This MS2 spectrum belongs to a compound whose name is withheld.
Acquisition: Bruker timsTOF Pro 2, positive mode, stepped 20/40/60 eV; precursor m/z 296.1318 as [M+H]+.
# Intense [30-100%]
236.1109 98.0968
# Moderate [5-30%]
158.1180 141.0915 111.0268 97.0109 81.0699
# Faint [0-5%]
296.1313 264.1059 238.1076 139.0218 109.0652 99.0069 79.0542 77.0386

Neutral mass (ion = [M+H]+): 296.1318 - 1.0073 = 295.1245 Da.
Mass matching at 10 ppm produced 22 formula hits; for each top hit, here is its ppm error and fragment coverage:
C15H21NO3S +1.0 ppm, 98%
C12H22FNO4S -2.8 ppm, 82%
C9H22N5O2PS +4.5 ppm, 98%
C8H18FN7O2S +6.3 ppm, 98%
C13H20F3NOS +9.3 ppm, 71%
Coverage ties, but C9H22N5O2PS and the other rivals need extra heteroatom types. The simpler C15H21NO3S is right (+1.0 ppm; RDBE 6).
What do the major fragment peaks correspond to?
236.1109 C13H18NOS+, loss of C2H4O2
158.1180 C8H16NO2+, loss of C7H6OS
111.0268 C6H7S+, loss of C9H15NO3
98.0968 C6H12N+, loss of C9H10O3S
97.0109 C5H5S+, loss of C10H17NO3
Annotated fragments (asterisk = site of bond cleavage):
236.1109 *C1(NC(=O)CCc2ccsc2)CCCCC1
158.1180 *NC1(C(=O)OC)CCCCC1
111.0268 *CCc1ccsc1
98.0968 *NC1(*)CCCCC1
On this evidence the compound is methyl 1-[3-(thiophen-3-yl)propanamido]cyclohexane-1-carboxylate (C15H21NO3S), SMILES COC(=O)C1(NC(=O)CCc2ccsc2)CCCCC1.
